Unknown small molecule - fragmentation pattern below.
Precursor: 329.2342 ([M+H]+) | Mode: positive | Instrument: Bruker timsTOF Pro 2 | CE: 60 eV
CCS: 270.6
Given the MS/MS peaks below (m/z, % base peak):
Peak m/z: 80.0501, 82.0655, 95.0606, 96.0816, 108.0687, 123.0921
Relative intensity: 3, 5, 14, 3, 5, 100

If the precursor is [M+H]+, then M = 329.2342 - 1.0073 = 328.2269 Da.
Accurate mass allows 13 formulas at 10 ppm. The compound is C19H28N4O (+1.9 ppm, 8 rings plus double bonds).
With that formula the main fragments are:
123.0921 C7H11N2+, loss of C12H18N2O
108.0687 C6H8N2+, loss of C13H21N2O
95.0606 C5H7N2+, loss of C14H22N2O
82.0655 C5H8N+, loss of C14H21N3O
80.0501 C5H6N+, loss of C14H23N3O
Substructures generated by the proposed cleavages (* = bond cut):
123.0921 *Cc1cn(C)nc1CC
108.0687 *c1cn(C)nc1CC
Everything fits [(3-ethyl-1-methyl-1H-pyrazol-4-yl)methyl]({[(2S,3S)-4-methyl-3-phenylmorpholin-2-yl]methyl})amine, C19H28N4O, SMILES CCc1nn(C)cc1CNCC1OCCN(C)C1c1ccccc1.
